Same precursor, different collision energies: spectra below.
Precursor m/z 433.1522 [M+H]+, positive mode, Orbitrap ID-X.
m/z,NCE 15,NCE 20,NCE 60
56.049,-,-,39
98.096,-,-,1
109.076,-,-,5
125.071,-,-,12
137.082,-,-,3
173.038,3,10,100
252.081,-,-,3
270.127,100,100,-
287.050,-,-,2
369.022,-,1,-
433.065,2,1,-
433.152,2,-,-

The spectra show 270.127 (C12H20N3O2S+) as the strongest signal at low energy, with 173.038 (C6H9N2O2S+) taking its place at high energy.
{"fragments": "270.127 C12H20N3O2S+; 173.038 C6H9N2O2S+; 56.049 C3H6N+", "formula": "C18H23F3N4O3S", "smiles": "Cc1nn(C)c(C)c1S(=O)(=O)N1CCC(COc2cccc(C(F)(F)F)n2)CC1"}
